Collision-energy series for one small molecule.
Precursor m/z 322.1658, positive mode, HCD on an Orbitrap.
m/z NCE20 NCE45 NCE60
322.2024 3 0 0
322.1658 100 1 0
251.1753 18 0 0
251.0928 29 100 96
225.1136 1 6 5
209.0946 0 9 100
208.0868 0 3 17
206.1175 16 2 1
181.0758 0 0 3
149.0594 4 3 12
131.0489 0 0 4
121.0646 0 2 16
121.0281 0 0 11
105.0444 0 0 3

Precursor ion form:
[M+H]+
What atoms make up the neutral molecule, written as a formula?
C18H19N5O
Resolved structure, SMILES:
O=C(NCc1ccc(-n2cnc3ccccc32)nc1)NC1CCC1
